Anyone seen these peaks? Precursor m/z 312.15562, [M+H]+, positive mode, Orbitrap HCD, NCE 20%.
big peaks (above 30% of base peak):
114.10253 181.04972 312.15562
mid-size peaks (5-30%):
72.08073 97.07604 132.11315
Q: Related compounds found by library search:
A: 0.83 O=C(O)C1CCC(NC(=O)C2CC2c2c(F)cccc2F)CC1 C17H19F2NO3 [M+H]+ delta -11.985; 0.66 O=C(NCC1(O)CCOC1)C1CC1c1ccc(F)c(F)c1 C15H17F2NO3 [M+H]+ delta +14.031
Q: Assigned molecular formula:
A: C14H21N3O5
Q: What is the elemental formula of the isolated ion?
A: C14H22N3O5+
Q: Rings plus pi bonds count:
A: 6
Q: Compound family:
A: Benzoic acids and derivatives
Q: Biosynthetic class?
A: Shikimates and Phenylpropanoids; Phenolic acids (C6-C1)
Q: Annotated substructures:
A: ester, phenol, methoxy, guanidine, benzene ring
Q: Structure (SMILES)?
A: COc1cc(C(=O)OCCCCN=C(N)N)cc(OC)c1O
Q: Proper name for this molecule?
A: Leonurine
Q: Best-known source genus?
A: Leonurus
